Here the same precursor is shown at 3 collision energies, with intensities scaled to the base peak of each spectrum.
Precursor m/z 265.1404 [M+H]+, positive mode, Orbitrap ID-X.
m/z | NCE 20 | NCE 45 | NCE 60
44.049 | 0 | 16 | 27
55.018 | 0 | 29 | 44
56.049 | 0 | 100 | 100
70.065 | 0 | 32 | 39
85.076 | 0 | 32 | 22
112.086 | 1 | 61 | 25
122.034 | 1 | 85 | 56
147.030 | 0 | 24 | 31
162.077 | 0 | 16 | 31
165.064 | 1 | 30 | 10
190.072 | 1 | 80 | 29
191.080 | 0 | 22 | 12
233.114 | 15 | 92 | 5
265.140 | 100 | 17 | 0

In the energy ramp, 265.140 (C11H17N6O2+) starts as the base peak and 56.049 (C3H6N+) ends as it.
1. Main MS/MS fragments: 233.114 C10H13N6O+, 191.080 C8H9N5O+, 190.072 C8H8N5O+, 165.064 C6H7N5O+, 162.077 C7H8N5+, 147.030 C6H3N4O+, 85.076 C4H9N2+, 70.065 C4H8N+
2. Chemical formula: C11H16N6O2
3. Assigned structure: C1CN(c2nc3nc(COC)cc(=O)n3[nH]2)CCN1
